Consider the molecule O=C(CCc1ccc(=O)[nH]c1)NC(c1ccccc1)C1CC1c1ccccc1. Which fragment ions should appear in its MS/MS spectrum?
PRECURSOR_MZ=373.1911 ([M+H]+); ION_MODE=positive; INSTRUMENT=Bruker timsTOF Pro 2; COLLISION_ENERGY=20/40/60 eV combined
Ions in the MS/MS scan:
#|peak_mz|intensity|label
1|65.0389|0.02|
2|91.0546|1.00|C7H7+
3|105.0703|0.04|C8H9+
4|106.0659|0.09|C7H8N+
5|108.0447|0.11|C6H6NO+
6|120.0814|0.02|C8H10N+
7|122.0606|0.08|C7H8NO+
8|127.0549|0.05|C10H7+
9|128.0624|0.15|C10H8+
10|129.0704|0.40|C10H9+
11|150.0554|0.04|C8H8NO2+
12|167.0818|0.13|C8H11N2O2+
13|207.1172|0.07|C16H15+
14|373.1919|0.90|C24H25N2O2+
